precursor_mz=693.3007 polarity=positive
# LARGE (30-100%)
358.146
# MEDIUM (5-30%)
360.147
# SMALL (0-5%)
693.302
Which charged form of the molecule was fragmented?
[2M+Na]+
Neutral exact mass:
335.1555
Formula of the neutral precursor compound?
C18H25NO3S
What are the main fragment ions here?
358.146 C18H25NNaO3S+
Instrument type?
Bruker timsTOF Pro 2
Collision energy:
20 eV
Collision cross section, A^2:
272.2
